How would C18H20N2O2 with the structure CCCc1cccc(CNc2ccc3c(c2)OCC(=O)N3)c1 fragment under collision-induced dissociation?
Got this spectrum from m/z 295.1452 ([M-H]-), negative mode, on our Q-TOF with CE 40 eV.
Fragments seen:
strong (>30%): 161.035 253.134 279.117
medium (5-30%): 91.030 122.058 133.041 175.051 182.095 252.139 265.143 266.135
Collision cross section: 182.7
